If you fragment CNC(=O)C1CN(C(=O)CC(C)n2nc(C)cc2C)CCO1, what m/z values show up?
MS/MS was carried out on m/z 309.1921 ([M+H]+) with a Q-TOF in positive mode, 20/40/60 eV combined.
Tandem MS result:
165.103; 100
97.077; 33
213.124; 26
145.098; 20
309.193; 15
123.093; 11
86.061; 11
